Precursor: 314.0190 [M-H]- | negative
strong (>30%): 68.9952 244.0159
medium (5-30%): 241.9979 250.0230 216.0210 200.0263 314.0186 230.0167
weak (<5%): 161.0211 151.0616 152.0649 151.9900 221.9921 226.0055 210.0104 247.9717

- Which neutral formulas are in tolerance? C10H2FN9O3 (-0.6 ppm), C15H4F3N3O2 (+2.3 ppm), C14H9ClF3NO2 (-3.5 ppm), C14H15Cl2NOS (+3.6 ppm), C7H8F3N5O4S (+4.3 ppm); 44 CHNOPSFCl formulas within 5 ppm
- Determine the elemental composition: C14H9ClF3NO2
- Peak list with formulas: 250.0230 C13H7ClF2N-; 244.0159 C13H7ClNO2-; 241.9979 C11H4ClF3N-; 230.0167 C13H6ClFN-; 216.0210 C12H7ClNO-; 200.0263 C12H7ClN-; 151.9900 C7H3ClNO-; 68.9952 CF3-
- Compound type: Benzoxazines
- NP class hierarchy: Alkaloids; Tryptophan alkaloids
- What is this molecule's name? efavirenz
- Structure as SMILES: FC(F)(F)C1(C#CC2CC2)OC(=O)Nc2ccc(Cl)cc21
- The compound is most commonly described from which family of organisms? Trichocomaceae
- Instrument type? Orbitrap ID-X
- Collision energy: NCE 30
